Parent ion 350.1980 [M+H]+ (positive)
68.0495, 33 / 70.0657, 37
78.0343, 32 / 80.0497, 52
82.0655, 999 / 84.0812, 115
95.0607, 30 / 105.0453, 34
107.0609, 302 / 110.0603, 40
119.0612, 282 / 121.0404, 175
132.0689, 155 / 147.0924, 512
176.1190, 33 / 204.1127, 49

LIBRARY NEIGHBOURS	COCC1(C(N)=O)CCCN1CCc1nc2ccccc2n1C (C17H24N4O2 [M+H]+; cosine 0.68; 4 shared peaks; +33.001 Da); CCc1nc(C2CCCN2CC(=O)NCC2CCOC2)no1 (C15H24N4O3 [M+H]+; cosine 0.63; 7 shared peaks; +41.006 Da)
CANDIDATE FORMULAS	C20H23N5O (+1.3 ppm), C18H28N3O2P (-3.4 ppm), C14H28ClN5O3 (+7.6 ppm), C13H28N5O4P (+8.1 ppm); 30 CHNOPSFCl formulas within 10 ppm
FORMULA	C20H23N5O
PRECURSOR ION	C20H24N5O+
DIAGNOSTIC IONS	70.0657 = pyrrolinium (proline/pyrrolidine immonium)
SMILES	CCn1c(C2CCCN2CC(=O)Nc2cccnc2)nc2ccccc21
INSTRUMENT	Bruker timsTOF Pro 2
COLLISION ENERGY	60 eV
CCS	188.0
